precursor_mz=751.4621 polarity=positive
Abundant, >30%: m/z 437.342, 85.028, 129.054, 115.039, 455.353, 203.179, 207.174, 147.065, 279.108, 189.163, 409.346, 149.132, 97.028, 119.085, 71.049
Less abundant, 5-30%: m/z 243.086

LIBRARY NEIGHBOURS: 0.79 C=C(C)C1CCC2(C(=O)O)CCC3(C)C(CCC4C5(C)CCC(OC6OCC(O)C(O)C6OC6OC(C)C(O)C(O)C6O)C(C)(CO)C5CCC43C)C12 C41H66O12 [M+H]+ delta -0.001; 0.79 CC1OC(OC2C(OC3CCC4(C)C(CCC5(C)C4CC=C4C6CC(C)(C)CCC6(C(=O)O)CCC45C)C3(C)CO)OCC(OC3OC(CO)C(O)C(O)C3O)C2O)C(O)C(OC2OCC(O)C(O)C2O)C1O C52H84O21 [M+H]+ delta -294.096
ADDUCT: [M+H]+
FORMULA: C41H66O12
FRAGMENTS: 437.342 C30H45O2+; 129.054 C6H9O3+; 85.028 C4H5O2+
CLASS: Triterpenoids
NP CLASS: Terpenoids > Triterpenoids > Oleanane triterpenoids
GROUPS: carboxylic acid; alcohol; glycoside
NAME: alpha-Hederin
SMILES: CC1OC(OC2C(OC3CCC4(C)C(CCC5(C)C4CC=C4C6CC(C)(C)CCC6(C(=O)O)CCC45C)C3(C)CO)OCC(O)C2O)C(O)C(O)C1O
REPORTED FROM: Hedera helix, Kalopanax septemlobus and 25 more
INSTRUMENT: Orbitrap ID-X
COLLISION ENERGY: NCE 15/20/60 merged
